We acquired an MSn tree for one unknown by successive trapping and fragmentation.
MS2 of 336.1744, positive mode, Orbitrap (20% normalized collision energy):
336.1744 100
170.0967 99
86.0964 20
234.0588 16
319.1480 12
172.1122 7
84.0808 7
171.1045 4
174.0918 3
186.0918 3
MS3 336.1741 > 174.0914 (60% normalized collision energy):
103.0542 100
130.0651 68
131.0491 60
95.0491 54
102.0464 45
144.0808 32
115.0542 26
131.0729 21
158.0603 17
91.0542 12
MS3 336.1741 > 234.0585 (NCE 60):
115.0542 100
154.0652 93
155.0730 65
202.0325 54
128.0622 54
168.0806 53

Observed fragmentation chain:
C17H26N3O2S+ -(C5H14N2)-> C12H12NO2S+
ADDUCT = [M+H]+
FORMULA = C17H25N3O2S
CLASS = Naphthalene sulfonic acids and derivatives
SMILES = CN(C)c1cccc2c(S(=O)(=O)NCCCCCN)cccc12
NAME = Dansylcadaverine
